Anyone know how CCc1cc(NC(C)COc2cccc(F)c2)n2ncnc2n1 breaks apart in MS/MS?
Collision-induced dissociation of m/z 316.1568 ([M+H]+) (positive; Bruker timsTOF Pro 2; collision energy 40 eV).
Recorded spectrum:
• [164.093 100] = C7H10N5+
• [163.086 67]
• [125.040 58] = C7H6FO+
• [123.067 41]
• [122.072 15]
• [113.040 12] = C6H6FO+
• [136.075 9] = C8H10NO+
• [316.158 9] = C16H19FN5O+
• [149.070 8]
• [204.125 8] = C10H14N5+
• [153.071 8] = C9H10FO+
